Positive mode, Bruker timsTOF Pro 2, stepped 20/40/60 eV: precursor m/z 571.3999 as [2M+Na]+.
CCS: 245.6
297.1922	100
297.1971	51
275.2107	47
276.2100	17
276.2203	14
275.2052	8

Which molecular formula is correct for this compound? C17H26N2O. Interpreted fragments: 297.1922 C17H26N2NaO+.
